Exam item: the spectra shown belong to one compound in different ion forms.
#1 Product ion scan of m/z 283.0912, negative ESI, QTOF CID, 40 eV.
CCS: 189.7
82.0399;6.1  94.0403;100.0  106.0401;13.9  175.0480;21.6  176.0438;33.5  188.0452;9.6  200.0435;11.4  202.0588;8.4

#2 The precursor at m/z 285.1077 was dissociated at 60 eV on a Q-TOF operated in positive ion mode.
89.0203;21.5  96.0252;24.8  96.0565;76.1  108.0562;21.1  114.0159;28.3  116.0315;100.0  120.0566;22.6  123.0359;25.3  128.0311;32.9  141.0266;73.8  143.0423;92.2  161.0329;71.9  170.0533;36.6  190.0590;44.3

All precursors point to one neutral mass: 284.0985 from 283.0912 as [M-H]-; 284.1004 from 285.1077 as [M+H]+.
1. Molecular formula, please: C11H11F3N6
2. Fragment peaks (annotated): from the [M+H]+ precursor, 190.0590 C7H7F3N3+; 161.0329 C6H4F3N2+; 143.0423 C6H5F2N2+; 141.0266 C6H3F2N2+; 96.0565 C4H6N3+
3. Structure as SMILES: Cc1cc(C(F)(F)F)nc(N2CC(c3nc[nH]n3)C2)n1
